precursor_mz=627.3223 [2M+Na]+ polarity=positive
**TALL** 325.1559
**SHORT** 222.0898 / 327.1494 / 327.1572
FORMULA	C14H26N2O3S
FRAGMENTS	325.1559 C14H26N2NaO3S+
SMILES	CC1CN(S(=O)(=O)N(CC2CC2)CC2CC2)C(C)CO1
INSTRUMENT	Bruker timsTOF Pro 2
COLLISION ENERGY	40 eV
CCS	246.9
